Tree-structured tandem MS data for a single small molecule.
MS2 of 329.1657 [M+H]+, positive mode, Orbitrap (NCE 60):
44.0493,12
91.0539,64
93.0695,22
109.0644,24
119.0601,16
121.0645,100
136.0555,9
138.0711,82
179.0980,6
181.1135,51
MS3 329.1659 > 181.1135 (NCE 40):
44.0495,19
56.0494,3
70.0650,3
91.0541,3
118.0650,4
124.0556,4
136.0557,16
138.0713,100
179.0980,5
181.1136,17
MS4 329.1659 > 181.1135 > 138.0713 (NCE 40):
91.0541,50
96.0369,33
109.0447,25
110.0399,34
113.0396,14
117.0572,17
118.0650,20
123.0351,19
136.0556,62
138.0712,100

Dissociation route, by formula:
C19H22FN2O2+ -(C9H8O2)-> C10H14FN2+ -(C2H5N)-> C8H9FN+
- Which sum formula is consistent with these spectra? C19H21FN2O2
- Elucidated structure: N1(c2ccc(F)cc2)CCN(C(=O)Cc2ccccc2OC)CC1
- Proper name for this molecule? 1-(4-fluorophenyl)-4-[(2-methoxyphenyl)acetyl]piperazine
